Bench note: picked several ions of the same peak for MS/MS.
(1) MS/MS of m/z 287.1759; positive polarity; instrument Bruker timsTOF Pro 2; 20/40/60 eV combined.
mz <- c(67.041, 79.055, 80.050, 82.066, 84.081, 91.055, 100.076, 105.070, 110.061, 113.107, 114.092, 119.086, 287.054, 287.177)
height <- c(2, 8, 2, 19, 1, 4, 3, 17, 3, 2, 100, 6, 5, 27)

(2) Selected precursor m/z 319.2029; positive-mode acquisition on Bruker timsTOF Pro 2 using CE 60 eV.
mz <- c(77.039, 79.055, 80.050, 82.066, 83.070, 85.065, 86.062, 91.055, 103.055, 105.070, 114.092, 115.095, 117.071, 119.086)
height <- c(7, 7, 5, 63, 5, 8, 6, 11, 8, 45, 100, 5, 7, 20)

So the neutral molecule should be 318.1948 from 287.1759 as [M+H-CH3OH]+, 318.1956 from 319.2029 as [M+H]+.
Chemical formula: C18H26N2O3
Assigned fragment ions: from the [M+H]+ precursor, 119.086 C9H11+; 114.092 C6H12NO+; 105.070 C8H9+; 91.055 C7H7+; 82.066 C5H8N+
Structure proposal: c1(C)ccccc1CCC(=O)N1CCCC1(COC)C(=O)NC
